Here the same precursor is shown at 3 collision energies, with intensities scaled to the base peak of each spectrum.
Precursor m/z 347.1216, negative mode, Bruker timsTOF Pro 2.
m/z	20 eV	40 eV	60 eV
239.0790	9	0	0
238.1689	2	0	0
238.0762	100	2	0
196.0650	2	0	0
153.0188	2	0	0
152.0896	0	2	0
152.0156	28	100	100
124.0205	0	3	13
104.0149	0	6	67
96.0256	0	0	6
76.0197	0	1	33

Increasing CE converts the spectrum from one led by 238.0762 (C11H11FN2O3-) to one led by 152.0156 (C7H3FNO2-).
{"adduct": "[M-H]-", "fragments": "238.0762 C11H11FN2O3-; 152.0156 C7H3FNO2-; 124.0205 C6H3FNO-", "formula": "C18H18F2N2O3", "smiles": "CC(=O)N(C)CC(=O)Nc1ccc(OCc2cccc(F)c2)c(F)c1"}
